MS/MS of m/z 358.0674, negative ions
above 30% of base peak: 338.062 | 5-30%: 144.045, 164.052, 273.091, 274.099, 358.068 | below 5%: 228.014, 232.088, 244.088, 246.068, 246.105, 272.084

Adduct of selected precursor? [M-H]-
neutral_monoisotopic_mass: 359.0740
Assigned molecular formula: C17H14FN3O3S
Main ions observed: 338.062 C17H12N3O3S-; 228.014 C9H7FNO3S-; 164.052 C9H7FNO-; 144.045 C9H6NO-
Assigned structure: O=C1CCc2cc(S(=O)(=O)Nc3cccc4cc[nH]c34)c(F)cc2N1
MS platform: Bruker timsTOF Pro 2
Energy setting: 20/40/60 eV combined
Collision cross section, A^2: 179.2
